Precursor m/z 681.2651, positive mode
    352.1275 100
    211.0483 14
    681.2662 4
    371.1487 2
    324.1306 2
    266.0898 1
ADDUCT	[2M+Na]+
FORMULA	C17H19N3O4
SMILES	O=C(c1ccn(-c2ccccc2)n1)N1CC(OC)CC1(C)C(=O)O
INSTRUMENT	Bruker timsTOF Pro 2
COLLISION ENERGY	stepped 20/40/60 eV
CCS	256.4
